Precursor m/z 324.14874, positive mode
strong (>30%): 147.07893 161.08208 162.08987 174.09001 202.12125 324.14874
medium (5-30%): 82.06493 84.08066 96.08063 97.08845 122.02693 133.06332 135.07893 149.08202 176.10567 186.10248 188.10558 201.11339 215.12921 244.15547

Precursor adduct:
[M+H]+
Q: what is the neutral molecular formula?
C14H21N5O2S
Which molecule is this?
N-methyl-N-(1-{5-methylpyrazolo[1,5-a]pyrimidin-7-yl}piperidin-3-yl)methanesulfonamide
Canonical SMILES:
Cc1cc(N2CCCC(N(C)S(C)(=O)=O)C2)n2nccc2n1
Instrument:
Orbitrap ID-X
Energy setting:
NCE 45%
